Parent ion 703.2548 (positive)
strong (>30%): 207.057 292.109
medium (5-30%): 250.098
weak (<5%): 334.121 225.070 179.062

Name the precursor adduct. [2M+H]+. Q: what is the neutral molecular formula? C16H18FN3O5. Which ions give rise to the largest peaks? 292.109 C14H15FN3O3+, 207.057 C10H8FN2O2+, 179.062 C9H8FN2O+. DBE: 9. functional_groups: carboxylic acid, amide, urea, benzene ring, morpholine, aryl fluoride. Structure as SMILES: O=C(O)CC1COCCN1C(=O)c1cc(N2CCNC2=O)ccc1F. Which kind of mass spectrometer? Bruker timsTOF Pro 2. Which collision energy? 60 eV. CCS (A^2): 242.2.
